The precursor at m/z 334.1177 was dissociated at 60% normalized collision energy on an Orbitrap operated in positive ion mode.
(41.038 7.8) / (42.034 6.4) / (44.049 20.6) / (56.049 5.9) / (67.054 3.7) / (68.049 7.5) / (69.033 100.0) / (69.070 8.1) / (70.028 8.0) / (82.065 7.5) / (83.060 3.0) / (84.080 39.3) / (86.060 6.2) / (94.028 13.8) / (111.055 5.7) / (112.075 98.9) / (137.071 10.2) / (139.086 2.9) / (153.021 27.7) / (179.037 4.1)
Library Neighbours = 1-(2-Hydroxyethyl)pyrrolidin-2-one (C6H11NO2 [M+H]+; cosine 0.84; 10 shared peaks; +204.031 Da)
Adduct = [M+H]+
Formula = C14H16ClN7O
Precursor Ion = C14H17ClN7O+
Smiles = C(CCn1cnnn1)C(=O)NCCn1cnc2cc(Cl)ccc21
